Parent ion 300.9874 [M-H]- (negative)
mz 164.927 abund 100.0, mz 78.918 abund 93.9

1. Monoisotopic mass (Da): 301.9942
2. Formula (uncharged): C15H11BrO2
3. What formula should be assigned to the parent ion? C15H10BrO2-
4. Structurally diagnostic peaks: 78.918 = bromide
5. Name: 6-bromo-4-phenylchroman-2-one
6. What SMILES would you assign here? O=C1CC(c2ccccc2)c2cc(Br)ccc2O1
7. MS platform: Orbitrap ID-X
8. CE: stepped or merged NCE 20/30/60
